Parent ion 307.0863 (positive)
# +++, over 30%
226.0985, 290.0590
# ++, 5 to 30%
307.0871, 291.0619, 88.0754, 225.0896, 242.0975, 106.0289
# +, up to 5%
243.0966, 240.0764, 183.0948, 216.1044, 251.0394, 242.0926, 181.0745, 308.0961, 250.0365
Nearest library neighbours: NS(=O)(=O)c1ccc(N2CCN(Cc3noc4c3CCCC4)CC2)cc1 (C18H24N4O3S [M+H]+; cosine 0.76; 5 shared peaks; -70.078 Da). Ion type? [M+H-H2O]+. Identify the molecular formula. C13H16N4O4S. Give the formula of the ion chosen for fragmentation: C13H15N4O3S+. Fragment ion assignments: 290.0590 C13H12N3O3S+; 242.0926 C13H12N3O2+; 226.0985 C13H12N3O+; 225.0896 C13H11N3O+; 88.0754 C4H10NO+. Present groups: amide; alcohol; sulfonamide; pyridine; imidazole. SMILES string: NS(=O)(=O)c1nc(C(=O)NCC(O)C2CC2)n2ccccc12. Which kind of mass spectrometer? Bruker timsTOF Pro 2. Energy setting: 20 eV. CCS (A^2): 163.0.
